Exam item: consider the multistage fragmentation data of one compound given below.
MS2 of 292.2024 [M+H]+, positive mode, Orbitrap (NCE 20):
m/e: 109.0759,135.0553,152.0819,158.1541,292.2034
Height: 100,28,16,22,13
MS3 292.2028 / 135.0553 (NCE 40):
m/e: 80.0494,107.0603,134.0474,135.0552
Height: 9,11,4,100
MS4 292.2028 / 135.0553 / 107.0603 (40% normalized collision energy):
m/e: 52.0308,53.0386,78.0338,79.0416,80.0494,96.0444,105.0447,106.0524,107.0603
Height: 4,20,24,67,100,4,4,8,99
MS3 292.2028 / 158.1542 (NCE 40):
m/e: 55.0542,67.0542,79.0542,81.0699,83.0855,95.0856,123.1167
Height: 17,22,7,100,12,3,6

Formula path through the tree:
C16H26N3O2+, minus C9H19NO gives C7H7N2O+, minus CO gives C6H7N2+
C16H26N3O2+, minus C7H6N2O gives C9H20NO+
FORMULA: C16H25N3O2
SMILES: Cc1cnccc1NC(=O)NC(C)(CO)C1CCCCC1
